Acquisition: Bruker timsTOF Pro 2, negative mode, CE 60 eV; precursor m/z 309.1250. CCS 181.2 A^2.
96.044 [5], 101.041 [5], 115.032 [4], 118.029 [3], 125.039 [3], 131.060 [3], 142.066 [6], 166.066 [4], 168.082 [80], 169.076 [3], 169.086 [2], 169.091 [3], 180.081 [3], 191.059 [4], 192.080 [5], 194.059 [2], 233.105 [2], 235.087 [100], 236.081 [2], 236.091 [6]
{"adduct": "[M-H]-", "formula": "C18H18N2O3", "precursor_ion": "C18H17N2O3-", "groups": "carboxylic acid; amide; benzene ring; pyridine; pyrrolidine", "smiles": "Cc1nc(-c2ccccc2)ccc1C(=O)N1CCCC1C(=O)O"}
